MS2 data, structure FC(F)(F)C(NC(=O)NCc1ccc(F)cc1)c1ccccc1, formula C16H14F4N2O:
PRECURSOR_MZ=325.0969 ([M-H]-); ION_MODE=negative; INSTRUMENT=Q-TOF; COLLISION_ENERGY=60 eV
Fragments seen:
134.041|23  132.029|12  132.025|12  114.035|25  102.035|100  95.036|16
95.030|64  68.996|88
